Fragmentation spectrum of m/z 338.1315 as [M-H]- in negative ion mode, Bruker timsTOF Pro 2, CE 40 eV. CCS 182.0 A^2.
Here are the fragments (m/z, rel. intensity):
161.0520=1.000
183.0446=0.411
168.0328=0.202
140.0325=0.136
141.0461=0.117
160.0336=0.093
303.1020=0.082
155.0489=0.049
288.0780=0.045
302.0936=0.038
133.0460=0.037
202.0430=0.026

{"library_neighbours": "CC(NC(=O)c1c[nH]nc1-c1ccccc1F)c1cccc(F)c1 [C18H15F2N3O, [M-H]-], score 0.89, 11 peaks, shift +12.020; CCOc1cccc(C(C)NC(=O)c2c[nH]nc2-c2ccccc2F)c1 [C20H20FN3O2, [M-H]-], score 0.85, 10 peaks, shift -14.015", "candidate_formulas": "C21H22ClNO (-0.6 ppm), C19H18FN3O2 (+1.4 ppm), C17H23FNO3P (-3.5 ppm), C19H21N3OS (-5.2 ppm); 48 CHNOPSFCl formulas within 10 ppm", "formula": "C19H18FN3O2", "fragments": "168.0328 C10H4N2O-, 161.0520 C9H6FN2-, 141.0461 C9H5N2-", "smiles": "C(C)(NC(=O)c1c[nH]nc1-c1ccccc1F)c1cccc(OC)c1"}
